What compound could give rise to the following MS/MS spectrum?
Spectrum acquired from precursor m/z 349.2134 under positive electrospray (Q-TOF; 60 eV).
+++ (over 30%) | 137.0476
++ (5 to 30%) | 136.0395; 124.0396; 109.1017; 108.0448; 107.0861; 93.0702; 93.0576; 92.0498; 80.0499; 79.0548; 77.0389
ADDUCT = [M+H]+
FORMULA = C19H28N2O4
SMILES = C1CCCC(C(C)CC(=O)Nc2ccc(OC)c(OCC(N)=O)c2)C1
